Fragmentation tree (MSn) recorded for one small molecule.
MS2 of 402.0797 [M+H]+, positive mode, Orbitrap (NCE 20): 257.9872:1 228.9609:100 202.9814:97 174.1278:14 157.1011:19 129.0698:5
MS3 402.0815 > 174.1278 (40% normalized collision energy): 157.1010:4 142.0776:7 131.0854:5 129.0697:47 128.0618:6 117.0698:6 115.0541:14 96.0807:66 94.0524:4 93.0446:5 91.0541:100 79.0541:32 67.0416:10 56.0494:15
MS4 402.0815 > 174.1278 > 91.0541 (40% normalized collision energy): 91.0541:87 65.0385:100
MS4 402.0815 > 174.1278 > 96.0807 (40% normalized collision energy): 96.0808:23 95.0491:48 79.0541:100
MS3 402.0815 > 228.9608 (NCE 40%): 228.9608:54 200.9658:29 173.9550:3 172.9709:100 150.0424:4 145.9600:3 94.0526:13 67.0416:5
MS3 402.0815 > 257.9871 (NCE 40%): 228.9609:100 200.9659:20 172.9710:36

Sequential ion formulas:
C19H21BrN3O2+ -(C7H5BrN2O2)-> C12H16N+ -(C5H9N)-> C7H7+
C19H21BrN3O2+ -(C7H5BrN2O2)-> C12H16N+ -(C6H6)-> C6H10N+
C19H21BrN3O2+ -(C12H15N)-> C7H6BrN2O2+
C19H21BrN3O2+ -(C11H12)-> C8H9BrN3O2+
Q: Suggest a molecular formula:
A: C19H20BrN3O2
Q: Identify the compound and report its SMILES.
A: Cn1cc(Br)cc(NC(=O)N2CC3(CCC3)C2c2ccccc2)c1=O
